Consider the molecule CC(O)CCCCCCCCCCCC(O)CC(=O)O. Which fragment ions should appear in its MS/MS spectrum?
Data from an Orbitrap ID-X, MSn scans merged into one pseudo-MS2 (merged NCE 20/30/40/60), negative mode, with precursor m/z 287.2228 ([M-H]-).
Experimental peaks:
HIGH: 59.013 [C2H3O2-],287.221 [C16H31O4-]. MID: 227.201 [C14H27O2-]. LOW: 41.003 [C2HO-],269.211 [C16H29O3-].
